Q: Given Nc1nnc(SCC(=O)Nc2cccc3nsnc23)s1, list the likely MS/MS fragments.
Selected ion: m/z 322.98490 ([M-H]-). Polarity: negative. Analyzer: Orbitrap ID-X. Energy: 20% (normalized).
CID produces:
mass  Abundance
57.97564  692
66.00974  122
72.98659  86
97.98197  242
99.99763  181
115.00852  156
131.96970  325
171.96458  178
222.98795  120
248.99249  532
264.00177  999
322.98456  510
